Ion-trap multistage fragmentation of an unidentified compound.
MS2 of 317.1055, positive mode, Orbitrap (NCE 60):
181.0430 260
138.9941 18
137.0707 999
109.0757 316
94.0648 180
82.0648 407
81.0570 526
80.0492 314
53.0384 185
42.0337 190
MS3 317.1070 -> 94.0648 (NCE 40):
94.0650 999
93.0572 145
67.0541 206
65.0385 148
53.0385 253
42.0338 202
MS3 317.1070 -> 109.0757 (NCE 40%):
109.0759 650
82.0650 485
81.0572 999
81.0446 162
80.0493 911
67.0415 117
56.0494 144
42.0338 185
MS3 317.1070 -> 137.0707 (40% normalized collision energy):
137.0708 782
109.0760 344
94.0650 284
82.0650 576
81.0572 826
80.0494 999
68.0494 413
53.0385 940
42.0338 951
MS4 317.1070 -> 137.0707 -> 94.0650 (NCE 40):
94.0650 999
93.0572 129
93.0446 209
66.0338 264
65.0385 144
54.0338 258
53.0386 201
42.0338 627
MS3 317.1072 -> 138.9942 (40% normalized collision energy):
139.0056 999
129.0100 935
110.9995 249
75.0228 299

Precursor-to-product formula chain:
C15H17N4O2S+ -(C9H8N2O2S)-> C6H9N2+
C15H17N4O2S+ -(C8H8N2OS)-> C7H9N2O+ -(CHNO)-> C6H8N+
Which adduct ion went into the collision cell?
[M+H]+
Best-fit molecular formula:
C15H16N4O2S
In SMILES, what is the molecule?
COc1ncc(Cn2cnc3sc(C)c(C)c3c2=O)c(C)n1
